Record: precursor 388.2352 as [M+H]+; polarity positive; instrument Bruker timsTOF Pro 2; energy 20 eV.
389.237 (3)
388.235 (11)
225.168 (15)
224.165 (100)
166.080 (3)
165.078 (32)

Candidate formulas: C12H31ClFN9O2 (+1.5 ppm), C17H36ClF2N3S (-1.9 ppm), C11H31FN9O3P (+2.0 ppm), C20H29N5O3 (+2.3 ppm), C17H35F2NO4S (+6.3 ppm); 45 CHNOPSFCl formulas within 10 ppm
From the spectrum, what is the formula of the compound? C20H29N5O3
What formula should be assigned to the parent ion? C20H30N5O3+
To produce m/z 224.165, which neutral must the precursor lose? C7H8N4O
Give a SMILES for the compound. Cc1cccc(OCC(O)CN(C(=O)NCc2nnc3n2CCC3)C(C)C)c1
